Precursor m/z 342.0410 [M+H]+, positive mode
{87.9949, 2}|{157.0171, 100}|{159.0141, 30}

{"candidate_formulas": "C13H5ClFN9 (-0.9 ppm), C14H13Cl2N3O3 (+1.0 ppm), C9H19Cl2F2N3S2 (-8.3 ppm), C11H17Cl2N3O3S (-8.9 ppm), C8H11ClF2N7O2P (-9.1 ppm); 113 CHNOPSFCl formulas within 10 ppm", "formula": "C14H13Cl2N3O3", "fragments": "157.0171 C6H6ClN2O+", "rdbe": "9", "smiles": "n1c(C(=O)Nc2ccc(C(=O)OC)c(Cl)c2)c(Cl)c(C)n1C", "instrument": "Bruker timsTOF Pro 2", "collision_energy": "40 eV", "ccs": "178.4"}
